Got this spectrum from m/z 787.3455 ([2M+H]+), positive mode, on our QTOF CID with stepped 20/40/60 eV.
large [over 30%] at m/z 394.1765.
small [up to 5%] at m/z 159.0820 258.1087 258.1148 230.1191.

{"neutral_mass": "393.1689", "formula": "C22H23N3O4", "fragments": "394.1765 C22H24N3O4+", "smiles": "c1cc2c(CN3CCN(c4ccccc4[N+](=O)[O-])CC3)cc(=O)oc2c(C)c1C"}
